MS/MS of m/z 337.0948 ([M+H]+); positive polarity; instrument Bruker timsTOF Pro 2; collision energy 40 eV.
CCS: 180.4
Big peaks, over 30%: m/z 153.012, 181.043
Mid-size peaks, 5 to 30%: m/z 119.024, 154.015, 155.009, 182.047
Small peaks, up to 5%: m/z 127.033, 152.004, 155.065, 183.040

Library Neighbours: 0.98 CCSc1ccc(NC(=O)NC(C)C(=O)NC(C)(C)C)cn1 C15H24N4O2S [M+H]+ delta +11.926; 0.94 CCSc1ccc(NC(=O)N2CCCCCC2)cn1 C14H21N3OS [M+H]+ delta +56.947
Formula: C12H15F3N4O2S
Smiles: CCSc1ccc(NC(=O)NCC(=O)NCC(F)(F)F)cn1
